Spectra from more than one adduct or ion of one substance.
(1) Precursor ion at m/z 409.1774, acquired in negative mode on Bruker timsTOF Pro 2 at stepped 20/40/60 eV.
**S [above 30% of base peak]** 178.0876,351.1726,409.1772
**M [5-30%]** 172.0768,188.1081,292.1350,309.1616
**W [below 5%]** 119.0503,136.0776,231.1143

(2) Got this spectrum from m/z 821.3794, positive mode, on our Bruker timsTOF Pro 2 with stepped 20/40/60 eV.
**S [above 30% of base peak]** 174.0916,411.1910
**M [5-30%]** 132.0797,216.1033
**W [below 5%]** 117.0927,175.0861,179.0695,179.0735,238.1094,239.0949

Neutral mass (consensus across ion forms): 410.1847 from 409.1774 as [M-H]-; 410.1861 from 821.3794 as [2M+H]+
1. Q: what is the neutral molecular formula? C23H26N2O5
2. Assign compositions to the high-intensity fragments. from the [M-H]- precursor, 351.1726 C21H23N2O3-, 309.1616 C19H21N2O2-, 292.1350 C19H18NO2-, 188.1081 C12H14NO-, 178.0876 C10H12NO2-
3. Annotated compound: 2-(4-{2-[2-(2-acetyl-1,2,3,4-tetrahydroisoquinolin-1-yl)acetamido]ethyl}phenoxy)acetic acid
4. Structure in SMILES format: CC(=O)N1CCc2ccccc2C1CC(=O)NCCc1ccc(OCC(=O)O)cc1
